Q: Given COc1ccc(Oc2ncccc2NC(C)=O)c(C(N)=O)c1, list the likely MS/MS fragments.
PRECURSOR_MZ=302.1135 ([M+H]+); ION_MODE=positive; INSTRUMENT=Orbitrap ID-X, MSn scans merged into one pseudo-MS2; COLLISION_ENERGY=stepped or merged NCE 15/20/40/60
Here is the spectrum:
large [above 30% of base peak] at m/z 93.0446 [C5H5N2+]; 110.0712; 152.0817.
medium [5-30%] at m/z 43.0178 [C2H3O+]; 66.0337 [C4H4N+]; 95.0490 [C6H7O+]; 111.0552 [C5H7N2O+]; 123.0439 [C7H7O2+]; 134.0712; 151.0389 [C8H7O3+]; 302.1143 [C15H16N3O4+].
small [below 5%] at m/z 52.0307; 83.0603 [C4H7N2+]; 141.0546.
